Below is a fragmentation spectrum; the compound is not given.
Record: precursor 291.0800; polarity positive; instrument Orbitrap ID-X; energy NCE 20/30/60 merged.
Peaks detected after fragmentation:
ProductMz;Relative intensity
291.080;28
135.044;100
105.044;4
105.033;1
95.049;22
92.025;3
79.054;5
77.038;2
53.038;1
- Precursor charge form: [M+H]+
- what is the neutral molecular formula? C14H14N2O3S
- Resolved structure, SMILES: COc1ccccc1C(=O)Nc1nc2c(s1)COCC2
